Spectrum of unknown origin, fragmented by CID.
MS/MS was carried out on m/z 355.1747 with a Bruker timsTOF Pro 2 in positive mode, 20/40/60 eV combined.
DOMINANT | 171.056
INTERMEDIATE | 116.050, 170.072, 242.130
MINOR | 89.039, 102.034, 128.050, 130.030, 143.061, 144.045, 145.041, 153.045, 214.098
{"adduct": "[M+H]+", "fragments": "242.130 C14H16N3O+, 171.056 C10H7N2O+, 116.050 C8H6N+", "formula": "C17H21F3N4O", "smiles": "CCN(CCN(C)CC(F)(F)F)C(=O)c1ccccc1-n1cccn1", "name": "N-ethyl-N-{2-[methyl(2,2,2-trifluoroethyl)amino]ethyl}-2-(1H-pyrazol-1-yl)benzamide"}
